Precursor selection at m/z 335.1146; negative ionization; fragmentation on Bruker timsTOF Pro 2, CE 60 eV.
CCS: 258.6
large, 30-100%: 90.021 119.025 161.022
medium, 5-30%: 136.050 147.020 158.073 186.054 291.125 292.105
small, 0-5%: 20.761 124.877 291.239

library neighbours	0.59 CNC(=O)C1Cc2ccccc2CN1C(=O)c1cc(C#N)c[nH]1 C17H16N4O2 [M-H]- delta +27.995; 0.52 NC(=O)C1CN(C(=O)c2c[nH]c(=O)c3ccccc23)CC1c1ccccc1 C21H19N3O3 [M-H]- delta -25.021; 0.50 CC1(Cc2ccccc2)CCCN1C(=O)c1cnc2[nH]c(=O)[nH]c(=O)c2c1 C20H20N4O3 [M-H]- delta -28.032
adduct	[M-H]-
neutral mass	336.1222
candidate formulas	C18H16N4O3 (-1.1 ppm), C9H22ClFN4O6 (+2.0 ppm), C15H23ClF2N2S (-5.9 ppm), C10H17FN6O6 (+7.5 ppm), C12H18F2N4O5 (-7.9 ppm); 67 CHNOPSFCl formulas within 10 ppm
formula	C18H16N4O3
rdbe	13
smiles	O=C(c1cnc2[nH]c(=O)[nH]c(=O)c2c1)N1CCCC1c1ccccc1
